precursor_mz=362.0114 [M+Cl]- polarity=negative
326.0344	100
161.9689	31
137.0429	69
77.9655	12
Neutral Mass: 327.0421
Formula: C14H17NO2S3
Fragments: 326.0344 C14H16NO2S3-, 161.9689 C4H4NO2S2-, 137.0429 C8H9S-, 77.9655 NO2S-
Smiles: Cc1ccccc1CSCCNS(=O)(=O)c1cccs1
Instrument: Orbitrap ID-X, MSn scans merged into one pseudo-MS2
Collision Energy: NCE 15/20/40/60 merged
